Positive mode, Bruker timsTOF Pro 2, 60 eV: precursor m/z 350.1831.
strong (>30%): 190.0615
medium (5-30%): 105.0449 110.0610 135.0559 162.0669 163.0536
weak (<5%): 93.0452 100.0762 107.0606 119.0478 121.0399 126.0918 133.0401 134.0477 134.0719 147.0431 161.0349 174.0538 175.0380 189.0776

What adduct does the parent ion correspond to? [M+H]+. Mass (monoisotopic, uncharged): 349.1750. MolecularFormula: C16H23N5O4. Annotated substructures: amide, alcohol, methoxy, tertiary amine, morpholine, imidazole. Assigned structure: C(O)(CNC(=O)c1c(C)nc2ccc(OC)nn12)CN1CCOCC1.
